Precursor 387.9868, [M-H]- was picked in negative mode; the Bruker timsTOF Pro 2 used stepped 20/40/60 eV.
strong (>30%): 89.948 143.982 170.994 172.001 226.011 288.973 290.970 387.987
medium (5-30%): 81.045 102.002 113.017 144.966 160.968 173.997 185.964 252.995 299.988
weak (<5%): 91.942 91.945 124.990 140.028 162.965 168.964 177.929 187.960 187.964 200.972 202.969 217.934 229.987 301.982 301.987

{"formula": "C13H13Cl2N5OS2", "fragments": "226.011 C8H8N3OS2-; 172.001 C5H6N3S2-; 143.982 C4H4N2S2-", "name": "2-{[5-(cyclopropylamino)-1,3,4-thiadiazol-2-yl]sulfanyl}-N-(3,5-dichloropyridin-2-yl)propanamide", "smiles": "CC(Sc1nnc(NC2CC2)s1)C(=O)Nc1ncc(Cl)cc1Cl"}
